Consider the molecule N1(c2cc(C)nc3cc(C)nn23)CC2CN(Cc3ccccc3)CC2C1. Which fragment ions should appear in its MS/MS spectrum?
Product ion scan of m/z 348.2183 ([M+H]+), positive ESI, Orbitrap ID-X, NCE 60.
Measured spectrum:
44.049;0.05 [C2H6N+] 91.054;0.65 [C7H7+] 121.076;0.06 [C7H9N2+]
147.079;0.03 [C8H9N3+] 148.087;1.00 [C8H10N3+] 175.098;0.08 [C9H11N4+]
213.113;0.05 [C12H13N4+] 215.129;0.15 [C12H15N4+]
